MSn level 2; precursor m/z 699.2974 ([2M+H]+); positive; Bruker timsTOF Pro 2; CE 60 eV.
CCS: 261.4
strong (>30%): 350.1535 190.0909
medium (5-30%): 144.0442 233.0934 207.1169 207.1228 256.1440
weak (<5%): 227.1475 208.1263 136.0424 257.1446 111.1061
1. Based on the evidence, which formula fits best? C17H23N3O3S
2. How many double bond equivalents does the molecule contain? 8
3. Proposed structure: O=S(C)(=O)CCN1CCC(NC(=O)c2cc3ccccc3[nH]2)CC1
